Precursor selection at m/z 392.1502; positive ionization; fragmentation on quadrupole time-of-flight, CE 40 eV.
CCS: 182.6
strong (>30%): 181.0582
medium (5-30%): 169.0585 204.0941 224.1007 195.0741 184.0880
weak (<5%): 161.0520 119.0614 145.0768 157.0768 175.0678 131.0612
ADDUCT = [M+H]+
PRECURSOR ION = C19H18F4N5+
FORMULA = C19H17F4N5
RDBE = 12
GROUPS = secondary amine, benzene ring, imidazole
SMILES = CC(NCc1nc2ccccc2n1C(F)F)c1nc2ccccc2n1C(F)F
